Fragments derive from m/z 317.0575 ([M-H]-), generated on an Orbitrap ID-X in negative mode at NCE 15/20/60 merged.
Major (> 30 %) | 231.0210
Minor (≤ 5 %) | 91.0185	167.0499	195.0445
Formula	C17H15ClO4
Fragments	231.0210 C13H8ClO2-
Rdbe	10
Smiles	CC(C)(Oc1ccc(C(=O)c2ccc(Cl)cc2)cc1)C(=O)O
Name	Fenofibric acid
